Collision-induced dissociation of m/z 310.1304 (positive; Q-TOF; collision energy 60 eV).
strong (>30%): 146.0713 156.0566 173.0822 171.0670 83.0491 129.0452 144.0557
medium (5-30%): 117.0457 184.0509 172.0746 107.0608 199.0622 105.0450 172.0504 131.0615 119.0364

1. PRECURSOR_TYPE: [M+H]+
2. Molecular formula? C16H15N5O2
3. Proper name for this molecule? 2-methyl-N-(4-{4-oxo-1H,4H,5H-pyrazolo[3,4-d]pyrimidin-1-yl}phenyl)cyclopropane-1-carboxamide
4. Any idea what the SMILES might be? n1c[nH]c(=O)c2cnn(-c3ccc(NC(=O)C4CC4C)cc3)c12
